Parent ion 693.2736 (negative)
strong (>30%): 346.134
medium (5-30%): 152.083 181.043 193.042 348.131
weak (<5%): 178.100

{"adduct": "[2M-H]-", "formula": "C18H22ClN3O2", "fragments": "346.134 C18H21ClN3O2-; 193.042 C11H10ClO-; 181.043 C10H10ClO-; 152.083 C7H10N3O-", "rdbe": "9", "smiles": "CCc1nn(C)cc1C(=O)N1CCC(c2cc(C)c(Cl)cc2O)C1", "name": "5-chloro-2-[1-(3-ethyl-1-methyl-1H-pyrazole-4-carbonyl)pyrrolidin-3-yl]-4-methylphenol", "instrument": "Bruker timsTOF Pro 2", "collision_energy": "stepped 20/40/60 eV", "ccs": "260.2"}
